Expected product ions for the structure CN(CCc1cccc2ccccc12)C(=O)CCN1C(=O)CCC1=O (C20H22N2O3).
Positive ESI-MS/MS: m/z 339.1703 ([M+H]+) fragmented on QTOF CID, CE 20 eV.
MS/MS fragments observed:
intense:
154.051 [C7H8NO3+], 186.129 [C13H16N+], 339.171 [C20H23N2O3+]
moderate:
155.086 [C12H11+]
faint:
126.056 [C6H8NO2+], 240.139 [C16H18NO+]
